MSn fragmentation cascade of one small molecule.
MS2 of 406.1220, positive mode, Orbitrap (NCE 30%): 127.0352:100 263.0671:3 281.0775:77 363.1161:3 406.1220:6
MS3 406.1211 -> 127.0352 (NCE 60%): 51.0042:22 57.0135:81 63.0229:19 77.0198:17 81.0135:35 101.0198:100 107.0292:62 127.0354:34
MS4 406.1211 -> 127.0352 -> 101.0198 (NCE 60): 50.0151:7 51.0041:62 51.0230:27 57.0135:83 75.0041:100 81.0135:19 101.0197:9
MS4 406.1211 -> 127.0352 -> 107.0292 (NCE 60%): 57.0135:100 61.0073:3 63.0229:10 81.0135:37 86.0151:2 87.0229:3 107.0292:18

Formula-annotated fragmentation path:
C19H18F2N3O5+ -(C12H13N3O5)-> C7H5F2+ -(C2H2)-> C5H3F2+
C19H18F2N3O5+ -(C12H13N3O5)-> C7H5F2+ -(FH)-> C7H4F+
Q: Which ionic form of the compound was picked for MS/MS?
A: [M+H]+
Q: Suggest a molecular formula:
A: C19H17F2N3O5
Q: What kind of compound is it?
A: Pyridines and derivatives / Pyridinecarboxylic acids and derivatives
Q: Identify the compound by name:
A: Cabotegravir
Q: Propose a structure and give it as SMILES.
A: CC1COC2Cn3cc(C(=O)NCc4ccc(F)cc4F)c(=O)c(O)c3C(=O)N12
